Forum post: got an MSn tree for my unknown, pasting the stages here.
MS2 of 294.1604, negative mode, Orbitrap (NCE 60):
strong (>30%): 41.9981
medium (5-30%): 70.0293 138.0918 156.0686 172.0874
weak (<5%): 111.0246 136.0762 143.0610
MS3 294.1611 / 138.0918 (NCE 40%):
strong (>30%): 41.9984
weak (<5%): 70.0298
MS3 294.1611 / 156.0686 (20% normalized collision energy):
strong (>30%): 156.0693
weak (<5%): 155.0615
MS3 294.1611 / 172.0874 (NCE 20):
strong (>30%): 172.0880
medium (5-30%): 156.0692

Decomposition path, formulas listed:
C18H20N3O-, minus C10H8N2 gives C8H12NO-
C18H20N3O-, minus C8H12NO gives C10H8N2-
C18H20N3O-, minus C8H10O gives C10H10N3-
Fragmented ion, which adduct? [M-H]-
Suggest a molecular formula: C18H21N3O
Canonical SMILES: O=C(NCc1ccc(-c2cnc[nH]2)cc1)C1CC12CCCC2
